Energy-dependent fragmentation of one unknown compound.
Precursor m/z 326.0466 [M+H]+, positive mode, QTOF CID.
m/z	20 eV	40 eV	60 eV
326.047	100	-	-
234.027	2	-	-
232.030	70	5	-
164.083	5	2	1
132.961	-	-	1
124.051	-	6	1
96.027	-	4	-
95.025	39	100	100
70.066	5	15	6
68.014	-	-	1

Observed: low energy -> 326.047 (C14H14Cl2N3O2+) base peak; high energy -> 95.025 (C4H3N2O+) base peak.
Annotate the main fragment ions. 232.030 C10H12Cl2NO+, 95.025 C4H3N2O+, 70.066 C4H8N+. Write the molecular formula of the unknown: C14H13Cl2N3O2. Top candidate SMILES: O=C(c1cn[nH]c1)N1CCC(Oc2ccc(Cl)c(Cl)c2)C1. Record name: 4-[3-(3,4-dichlorophenoxy)pyrrolidine-1-carbonyl]-1H-pyrazole.
